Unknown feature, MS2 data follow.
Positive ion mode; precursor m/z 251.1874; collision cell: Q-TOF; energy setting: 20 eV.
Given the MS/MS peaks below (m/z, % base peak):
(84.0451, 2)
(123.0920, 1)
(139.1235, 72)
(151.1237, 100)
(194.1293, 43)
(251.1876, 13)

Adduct [M+H]+ -> M = 251.1874 - 1.0073 = 250.1801 Da
Formula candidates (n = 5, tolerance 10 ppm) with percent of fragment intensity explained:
C10H23FN4O2 -1.5 ppm, 0%
C13H22N4O +3.0 ppm, 100%
C11H27N2O2P -3.6 ppm, 0%
C12H26O5 +8.4 ppm, 0%
m/z 151.1237 fits C13H22N4O (as C9H15N2+) and rules out C12H26O5.
Note: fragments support C13H22N4O best. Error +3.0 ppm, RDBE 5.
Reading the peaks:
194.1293 C10H16N3O+, loss of C3H7N
151.1237 C9H15N2+, loss of C4H8N2O
139.1235 C8H15N2+, loss of C5H8N2O
This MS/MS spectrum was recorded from CCc1nn(C)c(CC)c1CNC(=O)N1CCC1, which has the formula C13H22N4O.
